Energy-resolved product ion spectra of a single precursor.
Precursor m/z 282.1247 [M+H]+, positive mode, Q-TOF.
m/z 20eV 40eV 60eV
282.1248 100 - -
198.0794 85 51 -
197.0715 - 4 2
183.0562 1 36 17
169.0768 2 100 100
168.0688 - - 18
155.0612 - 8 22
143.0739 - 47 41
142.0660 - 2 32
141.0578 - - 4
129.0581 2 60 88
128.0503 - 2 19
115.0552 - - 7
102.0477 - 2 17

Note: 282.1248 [C16H16N3O2+] is the top peak at low CE, replaced by 169.0768 [C11H9N2+] once the energy is high.
1. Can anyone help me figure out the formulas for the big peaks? 183.0562 C11H7N2O+; 169.0768 C11H9N2+; 168.0688 C11H8N2+; 155.0612 C10H7N2+; 129.0581 C9H7N+; 128.0503 C9H6N+
2. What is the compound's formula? C16H15N3O2
3. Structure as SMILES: Cc1noc(C)c1N(C)C(=O)c1ccc2ncccc2c1
